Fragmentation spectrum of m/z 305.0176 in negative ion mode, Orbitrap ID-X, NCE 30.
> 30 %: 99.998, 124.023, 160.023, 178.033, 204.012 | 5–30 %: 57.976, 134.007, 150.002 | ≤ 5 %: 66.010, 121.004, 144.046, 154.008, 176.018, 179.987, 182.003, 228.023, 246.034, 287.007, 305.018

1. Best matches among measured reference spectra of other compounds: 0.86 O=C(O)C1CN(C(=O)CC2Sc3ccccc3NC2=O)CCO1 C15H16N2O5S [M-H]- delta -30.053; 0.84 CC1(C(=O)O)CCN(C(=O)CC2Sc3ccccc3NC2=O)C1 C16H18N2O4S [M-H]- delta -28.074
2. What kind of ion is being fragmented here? [M-H]-
3. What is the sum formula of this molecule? C12H10N4O2S2
4. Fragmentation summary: 204.012 C10H6NO2S-, 178.033 C9H8NOS-, 160.023 C9H6NS-, 150.002 C7H4NOS-, 134.007 C7H4NS-, 124.023 C6H6NS-, 99.998 C2H2N3S-, 57.976 CNS-
5. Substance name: 2-(3-oxo-3,4-dihydro-2H-1,4-benzothiazin-2-yl)-N-(1,3,4-thiadiazol-2-yl)acetamide
6. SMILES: O=C(CC1Sc2ccccc2NC1=O)Nc1nncs1
